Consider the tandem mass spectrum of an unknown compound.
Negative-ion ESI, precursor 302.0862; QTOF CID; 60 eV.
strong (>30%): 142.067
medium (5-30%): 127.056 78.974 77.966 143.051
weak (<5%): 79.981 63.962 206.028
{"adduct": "[M-H]-", "neutral_mass": "303.0929", "fragments": "127.056 C10H7-, 79.981 H2NO2S-, 78.974 HNO2S-, 77.966 NO2S-, 63.962 O2S-", "formula": "C16H17NO3S", "rdbe": "9", "name": "N-[(1S,4R)-4-(hydroxymethyl)cyclopent-2-en-1-yl]naphthalene-1-sulfonamide", "smiles": "O=S(=O)(NC1C=CC(CO)C1)c1cccc2ccccc12"}
